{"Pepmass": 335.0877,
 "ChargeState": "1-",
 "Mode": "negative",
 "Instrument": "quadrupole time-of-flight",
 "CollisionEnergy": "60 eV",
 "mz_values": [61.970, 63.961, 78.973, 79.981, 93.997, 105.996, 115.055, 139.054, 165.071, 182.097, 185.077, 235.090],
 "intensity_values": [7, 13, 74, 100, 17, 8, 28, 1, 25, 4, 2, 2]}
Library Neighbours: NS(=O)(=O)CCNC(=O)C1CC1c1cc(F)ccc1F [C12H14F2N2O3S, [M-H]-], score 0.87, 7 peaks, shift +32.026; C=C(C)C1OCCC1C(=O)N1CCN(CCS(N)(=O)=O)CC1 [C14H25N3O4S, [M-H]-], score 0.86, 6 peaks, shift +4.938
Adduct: [M-H]-
Formula: C16H17FN2O3S
Smiles: Cc1ccc(-c2ccc(C(=O)NCCS(N)(=O)=O)c(F)c2)cc1
